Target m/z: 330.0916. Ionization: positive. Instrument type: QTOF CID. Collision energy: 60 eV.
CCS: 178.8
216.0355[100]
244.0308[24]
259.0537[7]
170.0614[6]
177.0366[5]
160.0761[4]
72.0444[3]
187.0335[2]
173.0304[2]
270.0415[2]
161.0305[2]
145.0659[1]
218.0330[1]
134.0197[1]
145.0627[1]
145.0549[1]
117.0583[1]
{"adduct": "[M+H]+", "formula": "C16H15N3O3S", "smiles": "COc1ccc(-c2cc3ncn(CCC(N)=O)c(=O)c3s2)cc1"}
